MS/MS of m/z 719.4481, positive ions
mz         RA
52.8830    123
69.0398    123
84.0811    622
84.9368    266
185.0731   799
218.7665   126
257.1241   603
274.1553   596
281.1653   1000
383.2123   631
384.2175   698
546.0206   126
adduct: [2M+H]+
neutral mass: 359.2209
formula: C20H29N3O3
precursor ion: C40H59N6O6+
diagnostic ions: 84.0811 = tetrahydropyridinium (piperidine type)
rdbe: 8
smiles: NC(=O)c1cccc(CCNC(=O)N2CCC(OC3CCCC3)CC2)c1
name: N-[2-(3-carbamoylphenyl)ethyl]-4-(cyclopentyloxy)piperidine-1-carboxamide
instrument: Bruker timsTOF Pro 2
collision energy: 60 eV
ccs: 267.3
